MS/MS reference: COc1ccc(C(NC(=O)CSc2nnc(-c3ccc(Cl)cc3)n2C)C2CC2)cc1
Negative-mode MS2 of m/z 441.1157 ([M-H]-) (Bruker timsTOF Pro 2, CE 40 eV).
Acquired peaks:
mz,intensity,formula
367.1347,40,
224.0057,999,C9H7ClN3S-
208.9813,53,
202.0873,49,C12H12NO2-
192.0347,167,C9H7ClN3-
187.0215,45,
178.0188,183,C8H5ClN3-
CCS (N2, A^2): 200.8
